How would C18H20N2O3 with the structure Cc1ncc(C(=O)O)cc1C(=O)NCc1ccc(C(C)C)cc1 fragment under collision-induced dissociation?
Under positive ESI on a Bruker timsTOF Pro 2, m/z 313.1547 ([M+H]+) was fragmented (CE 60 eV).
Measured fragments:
Peak m/z:
105.070, 117.070, 91.054, 136.040, 108.045, 118.077, 80.049, 79.054, 77.039, 133.101, 115.055, 103.054
rel_int:
100, 51, 43, 33, 29, 29, 26, 19, 16, 16, 16, 15
